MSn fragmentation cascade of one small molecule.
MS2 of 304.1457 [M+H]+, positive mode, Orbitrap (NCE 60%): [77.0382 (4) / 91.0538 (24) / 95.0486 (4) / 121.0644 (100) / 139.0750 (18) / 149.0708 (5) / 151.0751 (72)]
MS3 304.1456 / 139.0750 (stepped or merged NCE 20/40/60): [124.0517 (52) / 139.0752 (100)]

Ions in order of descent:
C16H19FN3O2+, minus C8H8FN3 gives C8H11O2+
1. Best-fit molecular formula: C16H18FN3O2
2. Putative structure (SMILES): COc1ccc(CNc2ncnc(C3CC3)c2F)c(OC)c1
